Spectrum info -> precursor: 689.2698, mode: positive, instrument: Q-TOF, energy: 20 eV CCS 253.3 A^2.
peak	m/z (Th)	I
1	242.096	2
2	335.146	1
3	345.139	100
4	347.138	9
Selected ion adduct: [2M+H]+
Based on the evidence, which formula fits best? C17H20N4O2S
Molecular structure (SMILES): Cc1ccc(C(=O)N2CCSCC2)cc1NC(=O)c1cnn(C)c1
